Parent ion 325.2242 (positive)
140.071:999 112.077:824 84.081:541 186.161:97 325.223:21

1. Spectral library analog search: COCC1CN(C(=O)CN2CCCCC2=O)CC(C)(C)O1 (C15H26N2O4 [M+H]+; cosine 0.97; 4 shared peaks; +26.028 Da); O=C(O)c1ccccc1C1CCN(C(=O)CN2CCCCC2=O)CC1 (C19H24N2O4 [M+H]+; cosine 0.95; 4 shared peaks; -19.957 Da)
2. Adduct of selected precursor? [M+H]+
3. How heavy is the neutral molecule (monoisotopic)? 324.2161
4. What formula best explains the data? C16H28N4O3
5. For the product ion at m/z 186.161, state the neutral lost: C7H9NO2
6. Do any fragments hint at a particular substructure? 84.081 = tetrahydropyridinium (piperidine type)
7. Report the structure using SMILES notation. C1CN(C(=O)CN2CCCCC2=O)C(C)(C)CN1C(=O)N(C)C
8. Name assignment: N,N,3,3-tetramethyl-4-[2-(2-oxopiperidin-1-yl)acetyl]piperazine-1-carboxamide
9. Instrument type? Bruker timsTOF Pro 2
10. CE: stepped 20/40/60 eV
11. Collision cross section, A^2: 170.0
